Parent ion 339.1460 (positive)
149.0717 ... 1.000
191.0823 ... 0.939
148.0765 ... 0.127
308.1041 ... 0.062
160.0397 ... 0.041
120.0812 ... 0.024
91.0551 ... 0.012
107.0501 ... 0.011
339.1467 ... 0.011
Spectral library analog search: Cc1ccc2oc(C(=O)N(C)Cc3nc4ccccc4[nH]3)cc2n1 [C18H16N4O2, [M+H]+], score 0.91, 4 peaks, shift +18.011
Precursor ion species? [M+H]+
Monoisotopic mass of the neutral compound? 338.1379
Molecular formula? C18H18N4O3
Best-matching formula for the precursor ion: C18H19N4O3+
Which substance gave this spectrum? 4-({[3-(3-methoxyphenyl)-1,2,4-oxadiazol-5-yl]amino}methyl)-N-methylbenzamide
SMILES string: CNC(=O)c1ccc(CNc2nc(-c3cccc(OC)c3)no2)cc1
Instrument: Bruker timsTOF Pro 2
Which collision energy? 20 eV
